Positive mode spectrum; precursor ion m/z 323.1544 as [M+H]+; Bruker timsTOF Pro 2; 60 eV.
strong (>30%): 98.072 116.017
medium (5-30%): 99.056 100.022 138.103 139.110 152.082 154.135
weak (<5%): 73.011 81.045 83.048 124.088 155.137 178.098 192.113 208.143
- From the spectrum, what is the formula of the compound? C15H22N4O2S
- What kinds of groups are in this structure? amide; pyrazole; thiazole
- Can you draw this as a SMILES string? Cc1csc(=O)n1CCC(=O)Nc1cc(C(C)(C)C)nn1C
